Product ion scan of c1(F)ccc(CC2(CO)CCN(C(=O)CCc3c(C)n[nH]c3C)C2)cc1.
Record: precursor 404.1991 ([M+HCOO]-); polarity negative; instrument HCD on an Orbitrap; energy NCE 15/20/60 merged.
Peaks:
# > 30 %
44.9977 / 358.1928 [C20H25FN3O2-]
# 5–30 %
61.9878 / 149.0763 [C10H10F-]
# ≤ 5 %
58.0293 [C2H4NO-] / 231.0489 / 166.0980 [C8H12N3O-] / 41.9982 [CNO-]
